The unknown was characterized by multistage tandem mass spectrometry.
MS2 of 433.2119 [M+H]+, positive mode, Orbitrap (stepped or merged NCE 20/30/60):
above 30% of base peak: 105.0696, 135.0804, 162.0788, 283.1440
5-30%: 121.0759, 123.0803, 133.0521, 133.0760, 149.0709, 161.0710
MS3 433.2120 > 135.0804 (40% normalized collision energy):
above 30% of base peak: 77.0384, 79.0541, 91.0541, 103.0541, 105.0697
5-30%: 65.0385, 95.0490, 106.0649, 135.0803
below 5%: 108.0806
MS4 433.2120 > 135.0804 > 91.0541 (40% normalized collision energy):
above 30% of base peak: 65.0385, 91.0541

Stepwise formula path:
C26H29N2O4+ -(C17H18N2O3)-> C9H11O+ -(C2H4O)-> C7H7+
- Empirical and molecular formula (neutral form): C26H28N2O4
- Report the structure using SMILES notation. Cc1cccc(C)c1OCC(=O)Nc1cccc(NC(=O)COc2c(C)cccc2C)c1
